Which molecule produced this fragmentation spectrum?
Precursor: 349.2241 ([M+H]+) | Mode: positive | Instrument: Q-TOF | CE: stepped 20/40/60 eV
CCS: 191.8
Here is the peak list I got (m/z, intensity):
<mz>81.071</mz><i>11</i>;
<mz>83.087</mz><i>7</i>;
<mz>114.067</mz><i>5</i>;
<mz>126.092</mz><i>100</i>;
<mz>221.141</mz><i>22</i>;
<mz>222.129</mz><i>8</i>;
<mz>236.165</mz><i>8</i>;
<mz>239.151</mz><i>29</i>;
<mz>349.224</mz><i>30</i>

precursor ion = C18H29N4O3+
fragments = 239.151 C11H19N4O2+; 236.165 C14H22NO2+; 221.141 C11H17N4O+; 126.092 C7H12NO+; 114.067 C4H8N3O+; 83.087 C6H11+; 81.071 C6H9+
formula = C18H28N4O3
rdbe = 7
groups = amide
smiles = Cc1nc(CNC(=O)C2CCC(NC(=O)CC3CCCC3)CC2)no1
name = 4-(2-cyclopentylacetamido)-N-[(5-methyl-1,2,4-oxadiazol-3-yl)methyl]cyclohexane-1-carboxamide
